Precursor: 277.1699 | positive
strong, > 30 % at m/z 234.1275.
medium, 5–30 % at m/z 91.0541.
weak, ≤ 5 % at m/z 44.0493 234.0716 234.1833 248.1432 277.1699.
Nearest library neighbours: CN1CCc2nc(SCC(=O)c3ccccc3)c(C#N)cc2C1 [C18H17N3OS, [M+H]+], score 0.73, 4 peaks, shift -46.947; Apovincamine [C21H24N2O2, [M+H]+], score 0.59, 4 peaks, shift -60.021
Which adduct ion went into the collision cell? [M+H]+
Determine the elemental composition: C19H20N2
Which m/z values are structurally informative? 91.0541 = benzyl/tropylium
State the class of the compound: Indoles and derivatives / N-alkylindoles
Suggested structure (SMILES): CN1CCc2c(c3ccccc3n2Cc2ccccc2)C1
Library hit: Mebhydrolin
MS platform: Orbitrap ID-X
Collision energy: NCE 20
